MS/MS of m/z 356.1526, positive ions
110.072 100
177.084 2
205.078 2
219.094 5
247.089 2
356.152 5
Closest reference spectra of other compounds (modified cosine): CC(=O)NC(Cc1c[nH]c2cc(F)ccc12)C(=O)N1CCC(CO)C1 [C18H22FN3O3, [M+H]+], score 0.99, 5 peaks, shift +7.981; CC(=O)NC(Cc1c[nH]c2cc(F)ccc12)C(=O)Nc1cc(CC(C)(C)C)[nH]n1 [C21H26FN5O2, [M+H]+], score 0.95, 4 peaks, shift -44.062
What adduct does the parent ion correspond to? [M+H]+
State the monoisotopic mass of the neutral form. 355.1445
Candidate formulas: C12H23ClF5N3O (+1.0 ppm), C9H20F2N9O2P (+2.1 ppm), C18H18FN5O2 (+2.5 ppm), C13H24F2N3O4P (-5.4 ppm); 57 CHNOPSFCl formulas within 10 ppm
Predicted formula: C18H18FN5O2
Assign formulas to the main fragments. 219.094 C12H12FN2O+
Q: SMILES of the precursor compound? CC(=O)NC(Cc1c[nH]c2cc(F)ccc12)C(=O)N1CCn2nccc21
Instrument: Bruker timsTOF Pro 2
CE: 20 eV
Collision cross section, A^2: 180.2
